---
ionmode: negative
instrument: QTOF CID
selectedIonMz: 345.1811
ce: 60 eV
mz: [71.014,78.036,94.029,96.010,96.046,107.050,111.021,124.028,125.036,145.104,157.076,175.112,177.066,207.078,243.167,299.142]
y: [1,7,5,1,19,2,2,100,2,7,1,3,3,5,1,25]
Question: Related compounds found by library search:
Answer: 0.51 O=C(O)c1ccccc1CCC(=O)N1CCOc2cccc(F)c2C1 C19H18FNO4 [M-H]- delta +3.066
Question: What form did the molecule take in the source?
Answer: [M-H]-
Question: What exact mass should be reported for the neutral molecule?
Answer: 346.1893
Question: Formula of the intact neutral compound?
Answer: C19H26N2O4
Question: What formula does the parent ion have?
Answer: C19H25N2O4-
Question: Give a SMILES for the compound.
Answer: Cc1ccccc1C1(CNC(=O)C2CCC(C(=O)O)N2)CCOCC1
